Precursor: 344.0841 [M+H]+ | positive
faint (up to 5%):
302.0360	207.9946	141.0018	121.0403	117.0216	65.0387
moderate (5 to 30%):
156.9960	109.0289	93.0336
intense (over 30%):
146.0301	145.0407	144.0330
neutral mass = 343.0757
formula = C14H18ClN3O3S
precursor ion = C14H19ClN3O3S+
fragments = 156.9960 C6H5O3S+; 144.0330 C5H7ClN3+; 117.0216 C4H6ClN2+; 93.0336 C6H5O+
rdbe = 7
smiles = Cc1nn(C)c(NS(=O)(=O)c2ccc(OC(C)C)cc2)c1Cl
instrument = Bruker timsTOF Pro 2
collision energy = 40 eV
ccs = 179.5
